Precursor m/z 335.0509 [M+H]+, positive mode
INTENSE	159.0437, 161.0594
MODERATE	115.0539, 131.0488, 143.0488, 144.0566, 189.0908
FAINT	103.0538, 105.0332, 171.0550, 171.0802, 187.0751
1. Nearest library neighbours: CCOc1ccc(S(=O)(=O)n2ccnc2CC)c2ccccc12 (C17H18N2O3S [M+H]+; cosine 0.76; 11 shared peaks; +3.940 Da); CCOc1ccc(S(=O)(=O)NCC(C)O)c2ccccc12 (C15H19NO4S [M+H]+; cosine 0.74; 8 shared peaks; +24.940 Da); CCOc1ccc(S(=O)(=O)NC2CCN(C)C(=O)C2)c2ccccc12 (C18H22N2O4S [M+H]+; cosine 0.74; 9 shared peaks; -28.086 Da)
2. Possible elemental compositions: C9H17Cl2FN4O2S (+0.9 ppm), C12H18ClF3OS2 (-1.0 ppm), C16H15O4PS (+2.3 ppm), C15H14N2O3S2 (-2.9 ppm); 57 CHNOPSFCl formulas within 5 ppm
3. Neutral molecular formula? C15H14N2O3S2
4. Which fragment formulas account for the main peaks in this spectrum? 171.0802 C12H11O+; 144.0566 C10H8O+; 115.0539 C9H7+
5. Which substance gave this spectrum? 4-ethoxy-N-(1,3-thiazol-2-yl)-1-naphthalenesulfonamide
6. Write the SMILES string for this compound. CCOc1ccc(S(=O)(=O)Nc2nccs2)c2ccccc12
7. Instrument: Orbitrap ID-X
8. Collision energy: 60% (normalized)
